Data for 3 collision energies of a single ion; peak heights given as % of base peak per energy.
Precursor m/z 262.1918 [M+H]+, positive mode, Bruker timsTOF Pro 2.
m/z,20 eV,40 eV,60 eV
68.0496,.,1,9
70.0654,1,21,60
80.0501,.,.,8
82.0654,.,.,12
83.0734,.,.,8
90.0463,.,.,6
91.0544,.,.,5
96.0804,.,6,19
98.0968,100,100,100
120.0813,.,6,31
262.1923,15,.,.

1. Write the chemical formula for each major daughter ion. 120.0813 C8H10N+; 98.0968 C6H12N+; 96.0804 C6H10N+; 82.0654 C5H8N+; 70.0654 C4H8N+
2. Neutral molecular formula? C15H23N3O
3. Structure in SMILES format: CNC(=O)c1ccc(CNCC2CCCN2C)cc1
